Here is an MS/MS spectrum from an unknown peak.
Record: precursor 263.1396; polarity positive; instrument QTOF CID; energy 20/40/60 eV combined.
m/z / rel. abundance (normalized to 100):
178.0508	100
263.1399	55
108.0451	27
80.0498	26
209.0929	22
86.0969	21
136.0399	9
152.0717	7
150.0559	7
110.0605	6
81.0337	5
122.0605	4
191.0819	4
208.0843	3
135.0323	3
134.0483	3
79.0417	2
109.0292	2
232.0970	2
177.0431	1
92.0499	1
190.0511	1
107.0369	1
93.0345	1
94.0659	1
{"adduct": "[M+H]+", "formula": "C14H18N2O3", "smiles": "CC(=O)Nc1ccc(O)c(C(=O)N(C)CC2CC2)c1"}
